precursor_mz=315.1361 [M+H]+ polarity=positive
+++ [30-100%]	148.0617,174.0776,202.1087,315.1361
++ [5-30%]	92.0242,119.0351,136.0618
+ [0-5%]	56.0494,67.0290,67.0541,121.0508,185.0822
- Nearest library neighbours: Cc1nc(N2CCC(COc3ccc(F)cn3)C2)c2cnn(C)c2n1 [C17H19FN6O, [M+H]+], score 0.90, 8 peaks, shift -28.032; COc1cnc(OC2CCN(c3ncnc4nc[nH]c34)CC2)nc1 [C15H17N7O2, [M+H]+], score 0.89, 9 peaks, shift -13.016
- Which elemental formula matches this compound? C15H15FN6O
- Assign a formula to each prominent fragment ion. 202.1087 C10H12N5+, 174.0776 C8H8N5+, 148.0617 C6H6N5+
- Groups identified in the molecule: pyridine, pyrrolidine, imidazole, pyrimidine, aryl fluoride
- Please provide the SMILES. Fc1ccc(OCC2CCN(c3ncnc4nc[nH]c34)C2)nc1
- MS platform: Orbitrap ID-X, MSn scans merged into one pseudo-MS2
- Collision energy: stepped or merged NCE 20/40/45/60
